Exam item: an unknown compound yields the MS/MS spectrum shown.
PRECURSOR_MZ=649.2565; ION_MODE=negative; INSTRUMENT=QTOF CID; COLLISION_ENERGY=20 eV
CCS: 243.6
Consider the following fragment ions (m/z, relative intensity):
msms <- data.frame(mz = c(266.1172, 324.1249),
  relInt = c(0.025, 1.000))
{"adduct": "[2M-H]-", "formula": "C19H19NO4", "smiles": "OC(=O)COc1cccc(C(=O)N2Cc3ccccc3CC2C)c1", "name": "2-[3-(3-methyl-1,2,3,4-tetrahydroisoquinoline-2-carbonyl)phenoxy]acetic acid"}
